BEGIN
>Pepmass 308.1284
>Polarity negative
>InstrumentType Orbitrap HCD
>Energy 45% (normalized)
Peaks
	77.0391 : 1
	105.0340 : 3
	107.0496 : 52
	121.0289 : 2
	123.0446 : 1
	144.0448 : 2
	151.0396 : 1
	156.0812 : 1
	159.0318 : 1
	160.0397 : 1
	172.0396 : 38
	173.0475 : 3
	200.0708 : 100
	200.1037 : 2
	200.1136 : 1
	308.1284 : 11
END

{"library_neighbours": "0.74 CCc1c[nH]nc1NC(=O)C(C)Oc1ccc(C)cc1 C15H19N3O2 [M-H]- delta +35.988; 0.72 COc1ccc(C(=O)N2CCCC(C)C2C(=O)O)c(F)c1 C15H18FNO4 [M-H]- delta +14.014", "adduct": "[M-H]-", "neutral_mass": "309.1365", "formula": "C19H19NO3", "smiles": "O=c1c(CCCOCc2ccccc2)c(O)[nH]c2ccccc12"}
